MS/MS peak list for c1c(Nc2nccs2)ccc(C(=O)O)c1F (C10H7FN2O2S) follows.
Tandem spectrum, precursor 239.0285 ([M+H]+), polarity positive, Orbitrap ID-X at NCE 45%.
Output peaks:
{58.9951, 787}
{74.0059, 999}
{99.0013, 130} <C3H3N2S+>
{111.0481, 144} <C6H6FN+>
{122.0403, 232} <C7H5FN+>
{131.0606, 558}
{148.0218, 143}
{154.0123, 206}
{162.0591, 248}
{174.0250, 137} <C9H6N2S+>
{175.0329, 365} <C9H7N2S+>
{193.0235, 428} <C9H6FN2S+>
{194.0312, 119} <C9H7FN2S+>
{195.0390, 768} <C9H8FN2S+>
{221.0184, 143} <C10H6FN2OS+>
{239.0289, 363} <C10H8FN2O2S+>
